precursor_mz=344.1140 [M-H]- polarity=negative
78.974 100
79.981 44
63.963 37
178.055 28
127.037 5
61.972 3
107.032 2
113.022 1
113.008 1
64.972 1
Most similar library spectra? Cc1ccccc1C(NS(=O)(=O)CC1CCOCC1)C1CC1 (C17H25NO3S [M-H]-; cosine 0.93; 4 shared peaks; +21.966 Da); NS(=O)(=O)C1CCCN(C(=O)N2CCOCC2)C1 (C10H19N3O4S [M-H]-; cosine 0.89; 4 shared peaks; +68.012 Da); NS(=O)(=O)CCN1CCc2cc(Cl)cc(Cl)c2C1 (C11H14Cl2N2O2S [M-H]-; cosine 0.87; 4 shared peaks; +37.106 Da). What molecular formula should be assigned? C16H21F2NO3S. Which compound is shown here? N-[(1S)-5,7-difluoro-1,2,3,4-tetrahydronaphthalen-1-yl]-1-(oxan-2-yl)methanesulfonamide. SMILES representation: O=S(=O)(CC1CCCCO1)NC1CCCc2c(F)cc(F)cc21. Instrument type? Bruker timsTOF Pro 2. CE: 60 eV. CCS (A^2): 178.6.
